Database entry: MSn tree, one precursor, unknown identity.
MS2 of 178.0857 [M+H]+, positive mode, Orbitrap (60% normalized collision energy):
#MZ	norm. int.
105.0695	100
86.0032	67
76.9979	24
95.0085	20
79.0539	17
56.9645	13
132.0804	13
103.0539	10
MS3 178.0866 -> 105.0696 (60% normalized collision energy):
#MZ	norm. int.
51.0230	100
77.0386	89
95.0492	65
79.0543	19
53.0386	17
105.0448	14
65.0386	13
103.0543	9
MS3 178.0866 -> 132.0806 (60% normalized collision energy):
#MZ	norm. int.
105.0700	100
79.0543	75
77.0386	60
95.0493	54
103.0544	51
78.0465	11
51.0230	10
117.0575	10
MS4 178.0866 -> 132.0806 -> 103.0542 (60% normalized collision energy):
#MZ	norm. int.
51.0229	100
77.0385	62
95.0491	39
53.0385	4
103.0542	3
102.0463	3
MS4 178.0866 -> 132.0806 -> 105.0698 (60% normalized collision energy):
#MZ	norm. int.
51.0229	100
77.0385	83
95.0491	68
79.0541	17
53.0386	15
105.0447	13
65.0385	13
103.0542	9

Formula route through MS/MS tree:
C10H12NO2+ -(C2H3NO2)-> C8H9+
C10H12NO2+ -(CH2O2)-> C9H10N+ -(CH3N)-> C8H7+
C10H12NO2+ -(CH2O2)-> C9H10N+ -(CHN)-> C8H9+
formula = C10H11NO2
smiles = O=C(O)CN1Cc2ccccc2C1
